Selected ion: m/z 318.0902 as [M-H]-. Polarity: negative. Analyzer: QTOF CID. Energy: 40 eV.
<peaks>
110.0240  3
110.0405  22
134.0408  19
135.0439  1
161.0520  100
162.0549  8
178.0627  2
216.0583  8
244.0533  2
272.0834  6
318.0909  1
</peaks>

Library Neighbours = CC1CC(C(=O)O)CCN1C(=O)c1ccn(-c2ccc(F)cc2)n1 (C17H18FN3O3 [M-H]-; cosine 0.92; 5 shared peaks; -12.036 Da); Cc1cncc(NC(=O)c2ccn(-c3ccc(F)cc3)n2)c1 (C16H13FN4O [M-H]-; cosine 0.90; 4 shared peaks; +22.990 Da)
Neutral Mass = 319.0968
Formula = C15H14FN3O4
Fragments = 272.0834 C14H11FN3O2-, 216.0583 C11H7FN3O-, 161.0520 C9H6FN2-, 110.0240 C5H4NO2-
Neutral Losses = CH2O2 (formic acid (or H2O + CO)) to 272.0834
Smiles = O=C(c1ccn(-c2ccc(F)cc2)n1)N1CCC(O)(C(=O)O)C1
